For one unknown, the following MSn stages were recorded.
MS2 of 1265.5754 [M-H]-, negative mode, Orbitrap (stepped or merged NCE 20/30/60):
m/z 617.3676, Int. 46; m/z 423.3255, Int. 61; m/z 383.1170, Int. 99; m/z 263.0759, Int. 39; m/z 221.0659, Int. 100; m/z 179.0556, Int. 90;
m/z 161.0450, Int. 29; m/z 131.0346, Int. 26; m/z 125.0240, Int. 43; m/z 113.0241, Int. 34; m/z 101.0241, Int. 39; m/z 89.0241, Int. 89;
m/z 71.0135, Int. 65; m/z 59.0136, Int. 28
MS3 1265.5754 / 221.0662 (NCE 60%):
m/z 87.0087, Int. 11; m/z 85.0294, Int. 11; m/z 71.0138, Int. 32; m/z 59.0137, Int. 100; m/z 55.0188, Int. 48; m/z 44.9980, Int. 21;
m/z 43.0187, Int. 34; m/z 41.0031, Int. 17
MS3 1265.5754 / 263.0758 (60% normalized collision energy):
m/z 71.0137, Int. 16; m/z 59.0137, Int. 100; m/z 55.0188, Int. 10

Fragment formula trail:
C59H93O29-, minus C51H80O22 gives C8H13O7-
C59H93O29-, minus C49H78O21 gives C10H15O8-
Question: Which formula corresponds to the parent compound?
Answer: C59H94O29
Question: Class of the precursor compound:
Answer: Lipids and lipid-like molecules > Prenol lipids > Terpene glycosides
Question: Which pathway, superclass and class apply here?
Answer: Terpenoids > Triterpenoids > Oleanane triterpenoids
Question: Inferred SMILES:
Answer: CC1(C)CCC2(C(=O)OC3OC(COC4OC(CO)C(O)C(O)C4OC4OC(CO)C(O)C(O)C4O)C(O)C(OC4OC(CO)C(O)C(O)C4O)C3O)CCC3(C)C(=CCC4C5(C)CCC(OC6OCC(O)C(O)C6O)C(C)(C(=O)O)C5CCC43C)C2C1
Question: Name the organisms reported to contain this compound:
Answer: Dianthus versicolor, Dianthus japonicus, Dianthus chinensis
